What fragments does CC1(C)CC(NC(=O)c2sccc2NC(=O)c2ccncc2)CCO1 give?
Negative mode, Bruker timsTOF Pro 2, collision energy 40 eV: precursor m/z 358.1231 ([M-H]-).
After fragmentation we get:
Weak (up to 5%): 185.017 358.123 | Medium (5 to 30%): 78.034 123.986 | Strong (over 30%): 175.034 176.021 201.013 203.029
